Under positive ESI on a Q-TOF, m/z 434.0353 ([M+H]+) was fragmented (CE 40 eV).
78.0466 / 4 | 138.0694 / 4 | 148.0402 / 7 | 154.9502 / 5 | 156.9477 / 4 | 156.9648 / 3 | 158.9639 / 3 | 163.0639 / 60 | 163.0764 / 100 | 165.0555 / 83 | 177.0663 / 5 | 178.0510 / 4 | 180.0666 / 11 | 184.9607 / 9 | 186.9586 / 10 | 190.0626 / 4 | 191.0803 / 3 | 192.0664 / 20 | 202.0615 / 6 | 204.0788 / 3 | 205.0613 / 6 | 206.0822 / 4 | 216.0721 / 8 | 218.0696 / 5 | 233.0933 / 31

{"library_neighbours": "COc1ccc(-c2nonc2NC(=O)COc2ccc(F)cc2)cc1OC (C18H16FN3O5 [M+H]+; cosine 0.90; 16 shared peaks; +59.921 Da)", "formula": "C18H16BrN3O5", "smiles": "COc1ccc(-c2nonc2NC(=O)COc2ccc(Br)cc2)cc1OC", "name": "2-(4-bromophenoxy)-N-[4-(3,4-dimethoxyphenyl)-1,2,5-oxadiazol-3-yl]acetamide"}
